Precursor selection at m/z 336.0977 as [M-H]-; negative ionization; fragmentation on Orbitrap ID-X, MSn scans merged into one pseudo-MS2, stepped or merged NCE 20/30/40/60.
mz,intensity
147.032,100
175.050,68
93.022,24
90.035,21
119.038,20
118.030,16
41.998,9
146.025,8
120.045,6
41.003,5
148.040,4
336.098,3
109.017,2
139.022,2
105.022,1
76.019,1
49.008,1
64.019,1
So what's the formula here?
C18H15N3O4
Deduced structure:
CC(=O)c1cccc(NC(=O)Cn2nc(-c3ccco3)ccc2=O)c1
